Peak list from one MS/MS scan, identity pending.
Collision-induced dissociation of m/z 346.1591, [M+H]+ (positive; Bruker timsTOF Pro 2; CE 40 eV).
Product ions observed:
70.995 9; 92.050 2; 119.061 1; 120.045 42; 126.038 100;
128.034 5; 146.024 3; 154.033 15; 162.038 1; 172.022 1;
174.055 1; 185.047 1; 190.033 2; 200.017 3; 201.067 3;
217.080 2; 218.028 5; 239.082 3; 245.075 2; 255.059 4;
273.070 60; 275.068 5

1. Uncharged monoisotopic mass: 345.1511
2. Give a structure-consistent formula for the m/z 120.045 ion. C7H6NO+
3. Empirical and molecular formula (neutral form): C18H23N3O2S
4. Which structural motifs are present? amide; benzene ring; thiazole
5. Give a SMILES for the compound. CCc1nc(CC(=O)Nc2ccccc2C(=O)NC(C)CC)cs1
6. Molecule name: N-(butan-2-yl)-2-[2-(2-ethyl-1,3-thiazol-4-yl)acetamido]benzamide
